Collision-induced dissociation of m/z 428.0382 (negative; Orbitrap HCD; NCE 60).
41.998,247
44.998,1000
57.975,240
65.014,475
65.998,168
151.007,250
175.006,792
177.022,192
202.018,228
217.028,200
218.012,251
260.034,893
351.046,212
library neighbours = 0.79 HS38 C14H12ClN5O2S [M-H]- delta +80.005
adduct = [M-H]-
neutral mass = 429.0463
candidate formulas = C22H12ClN5OS (+0.9 ppm), C19H13ClFN5O2S (-1.8 ppm), C22H6F3N5O2 (-4.4 ppm); 143 CHNOPSFCl formulas within 5 ppm
formula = C19H13ClFN5O2S
fragments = 217.028 C10H6ClN4-; 57.975 CNS-; 41.998 CNO-
